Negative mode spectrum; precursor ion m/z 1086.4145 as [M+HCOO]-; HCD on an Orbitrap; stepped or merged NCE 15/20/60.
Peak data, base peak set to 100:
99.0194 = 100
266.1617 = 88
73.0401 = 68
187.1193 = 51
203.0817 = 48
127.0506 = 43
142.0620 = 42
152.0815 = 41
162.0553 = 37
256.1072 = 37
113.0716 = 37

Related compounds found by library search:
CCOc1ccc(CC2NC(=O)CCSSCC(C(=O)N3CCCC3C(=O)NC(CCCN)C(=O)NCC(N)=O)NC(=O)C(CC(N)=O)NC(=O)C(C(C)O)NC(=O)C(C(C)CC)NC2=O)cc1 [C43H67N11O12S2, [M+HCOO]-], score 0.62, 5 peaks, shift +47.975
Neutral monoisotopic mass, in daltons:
1041.4161
Formula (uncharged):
C45H63N13O12S2
Degrees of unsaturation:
21
Assigned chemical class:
Organic acids and derivatives > Carboxylic acids and derivatives > Amino acids, peptides, and analogues
Assigned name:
Ornipressin
Structural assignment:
NCCCC(NC(=O)C1CCCN1C(=O)C1CSSCC(N)C(=O)NC(Cc2ccc(O)cc2)C(=O)NC(Cc2ccccc2)C(=O)NC(CCC(N)=O)C(=O)NC(CC(N)=O)C(=O)N1)C(=O)NCC(N)=O
